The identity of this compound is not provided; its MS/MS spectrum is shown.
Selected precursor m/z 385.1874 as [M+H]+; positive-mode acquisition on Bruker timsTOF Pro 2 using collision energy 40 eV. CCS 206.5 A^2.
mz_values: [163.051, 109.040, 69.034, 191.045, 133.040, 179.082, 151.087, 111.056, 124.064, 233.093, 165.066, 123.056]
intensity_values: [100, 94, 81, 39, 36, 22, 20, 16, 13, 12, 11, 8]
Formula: C20H24N4O4
Smiles: COc1cc(-c2noc(C3CCOC3c3ccnn3C)n2)ccc1OC(C)C
